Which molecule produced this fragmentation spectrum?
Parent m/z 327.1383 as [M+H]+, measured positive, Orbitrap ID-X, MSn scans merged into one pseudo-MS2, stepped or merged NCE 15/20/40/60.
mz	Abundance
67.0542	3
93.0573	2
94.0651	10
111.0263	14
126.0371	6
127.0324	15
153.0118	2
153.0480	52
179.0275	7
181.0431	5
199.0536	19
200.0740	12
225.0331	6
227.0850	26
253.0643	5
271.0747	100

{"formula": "C15H22N2O4S", "smiles": "CCOC(=O)C1CCc2nc(NC(=O)OC(C)(C)C)sc2C1"}
